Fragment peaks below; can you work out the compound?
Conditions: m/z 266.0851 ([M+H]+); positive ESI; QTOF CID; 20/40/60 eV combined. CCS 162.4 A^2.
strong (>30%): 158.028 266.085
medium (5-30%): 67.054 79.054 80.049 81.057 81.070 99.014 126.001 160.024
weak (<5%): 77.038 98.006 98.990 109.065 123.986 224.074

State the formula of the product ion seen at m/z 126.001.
C5H4NOS+
Provide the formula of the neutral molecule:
C13H15NO3S
What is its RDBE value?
7
Detected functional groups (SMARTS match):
ester, amide, methoxy, thiophene
Propose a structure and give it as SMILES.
C1C=CC(CC(=O)Nc2cc(C(=O)OC)cs2)C1
